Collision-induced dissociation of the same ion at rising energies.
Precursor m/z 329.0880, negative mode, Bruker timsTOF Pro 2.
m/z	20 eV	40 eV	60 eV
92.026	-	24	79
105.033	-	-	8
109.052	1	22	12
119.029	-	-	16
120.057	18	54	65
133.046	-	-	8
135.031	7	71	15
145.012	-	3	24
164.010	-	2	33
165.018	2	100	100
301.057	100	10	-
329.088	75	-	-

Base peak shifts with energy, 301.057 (C14H10FN4OS-) first, then 165.018 (C9H6FS-) at the top of the ramp.
Q: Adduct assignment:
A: [M-H]-
Q: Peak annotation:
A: 301.057 C14H10FN4OS-, 165.018 C9H6FS-, 164.010 C9H5FS-, 145.012 C9H5S-, 135.031 C5H3N4O-, 120.057 C6H6N3-, 109.052 C4H5N4-
Q: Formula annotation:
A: C16H15FN4OS
Q: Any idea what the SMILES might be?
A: Cc1c(C(=O)NC2(c3nnc[nH]3)CCC2)sc2cccc(F)c12
